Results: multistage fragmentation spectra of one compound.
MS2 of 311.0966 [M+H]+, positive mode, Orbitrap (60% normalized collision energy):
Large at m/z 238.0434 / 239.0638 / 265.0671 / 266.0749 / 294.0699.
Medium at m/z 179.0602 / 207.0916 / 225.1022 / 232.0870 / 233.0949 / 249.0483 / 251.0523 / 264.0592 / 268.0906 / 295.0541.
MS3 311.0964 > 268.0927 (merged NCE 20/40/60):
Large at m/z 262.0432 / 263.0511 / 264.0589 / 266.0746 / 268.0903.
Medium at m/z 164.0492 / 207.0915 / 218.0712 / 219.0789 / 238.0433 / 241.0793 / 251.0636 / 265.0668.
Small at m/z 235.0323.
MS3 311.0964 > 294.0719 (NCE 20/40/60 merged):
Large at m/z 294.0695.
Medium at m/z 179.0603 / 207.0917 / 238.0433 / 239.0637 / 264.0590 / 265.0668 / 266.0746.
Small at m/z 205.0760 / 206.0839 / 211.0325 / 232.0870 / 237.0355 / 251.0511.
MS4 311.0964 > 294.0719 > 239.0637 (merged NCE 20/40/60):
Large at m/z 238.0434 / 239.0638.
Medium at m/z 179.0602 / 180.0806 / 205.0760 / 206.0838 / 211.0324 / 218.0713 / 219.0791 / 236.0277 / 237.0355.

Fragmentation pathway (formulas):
C16H15N4OS+ -(H3N)-> C16H12N3OS+ -(C2HNO)-> C14H11N2S+
- Give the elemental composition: C16H14N4OS
- Can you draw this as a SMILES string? NC(=O)c1sc2nc3c(c(-c4cccnc4)c2c1N)CCC3
